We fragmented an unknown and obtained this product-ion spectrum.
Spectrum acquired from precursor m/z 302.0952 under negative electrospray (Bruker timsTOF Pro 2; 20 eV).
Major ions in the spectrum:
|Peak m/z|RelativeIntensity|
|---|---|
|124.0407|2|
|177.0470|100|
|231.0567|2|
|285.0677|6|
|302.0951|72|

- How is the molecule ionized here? [M-H]-
- Formula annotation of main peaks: 285.0677 C15H10FN2O3-, 177.0470 C9H6FN2O-
- Losses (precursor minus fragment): H3N (ammonia) to 285.0677
- What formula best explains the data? C15H14FN3O3
- What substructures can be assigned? amide, benzene ring, aryl fluoride
- Which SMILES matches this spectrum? NC(=O)C1CCC1C(=O)Nc1cc(-c2cccc(F)c2)on1
